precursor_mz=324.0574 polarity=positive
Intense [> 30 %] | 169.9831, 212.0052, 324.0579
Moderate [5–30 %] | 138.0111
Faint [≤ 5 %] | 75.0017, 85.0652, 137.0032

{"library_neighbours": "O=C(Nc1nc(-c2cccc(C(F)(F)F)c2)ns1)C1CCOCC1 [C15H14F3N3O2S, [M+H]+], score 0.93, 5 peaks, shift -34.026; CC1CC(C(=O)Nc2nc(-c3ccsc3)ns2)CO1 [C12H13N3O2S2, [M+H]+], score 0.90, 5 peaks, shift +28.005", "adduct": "[M+H]+", "candidate_formulas": "C14H14ClN3O2S (+1.9 ppm), C12H13N5O2S2 (-2.9 ppm), C20H9N3S (-4.9 ppm), C8H16ClF2N3O4S (-5.2 ppm), C9H14ClF4N3OS (+5.9 ppm); 84 CHNOPSFCl formulas within 10 ppm", "formula": "C14H14ClN3O2S", "precursor_ion": "C14H15ClN3O2S+", "fragments": "212.0052 C8H7ClN3S+", "smiles": "O=C(Nc1nc(-c2cccc(Cl)c2)ns1)C1CCOCC1", "instrument": "Bruker timsTOF Pro 2", "collision_energy": "20/40/60 eV combined", "ccs": "175.2"}
